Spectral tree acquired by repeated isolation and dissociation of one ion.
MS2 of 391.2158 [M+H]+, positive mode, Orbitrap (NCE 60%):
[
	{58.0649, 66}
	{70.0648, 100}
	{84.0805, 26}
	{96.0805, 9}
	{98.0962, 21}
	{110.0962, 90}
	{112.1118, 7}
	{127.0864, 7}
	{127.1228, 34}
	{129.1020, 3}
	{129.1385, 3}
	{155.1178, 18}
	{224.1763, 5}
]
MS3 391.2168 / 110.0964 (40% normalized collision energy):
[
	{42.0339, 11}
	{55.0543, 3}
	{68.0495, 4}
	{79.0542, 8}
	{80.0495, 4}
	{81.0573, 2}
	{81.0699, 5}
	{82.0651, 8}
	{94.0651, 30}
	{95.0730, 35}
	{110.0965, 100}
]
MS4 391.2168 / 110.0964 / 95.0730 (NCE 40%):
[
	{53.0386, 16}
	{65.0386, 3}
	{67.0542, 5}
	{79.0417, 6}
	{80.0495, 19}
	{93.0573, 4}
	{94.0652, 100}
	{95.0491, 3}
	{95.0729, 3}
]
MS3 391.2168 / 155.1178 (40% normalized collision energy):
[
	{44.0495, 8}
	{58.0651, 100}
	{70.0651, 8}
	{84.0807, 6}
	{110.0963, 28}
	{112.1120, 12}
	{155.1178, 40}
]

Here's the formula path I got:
C20H31N4O2S+, minus C13H19N3O2S gives C7H12N+, minus CH3 gives C6H9N+
C20H31N4O2S+, minus C12H16N2OS gives C8H15N2O+
Question: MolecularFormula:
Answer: C20H30N4O2S
Question: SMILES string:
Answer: O=C(NCC1CCCN(CC(=O)N2CCc3sccc3C2)C1)C1CCCN1
